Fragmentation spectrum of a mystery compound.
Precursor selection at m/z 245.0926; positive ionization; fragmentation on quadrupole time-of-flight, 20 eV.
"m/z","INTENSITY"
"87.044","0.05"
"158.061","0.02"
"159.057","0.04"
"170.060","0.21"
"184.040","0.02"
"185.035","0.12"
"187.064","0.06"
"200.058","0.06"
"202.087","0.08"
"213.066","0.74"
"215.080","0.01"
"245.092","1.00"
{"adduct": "[M+H]+", "formula": "C13H12N2O3", "smiles": "c1(CCOC)nc(-c2cc3ccccc3o2)no1"}
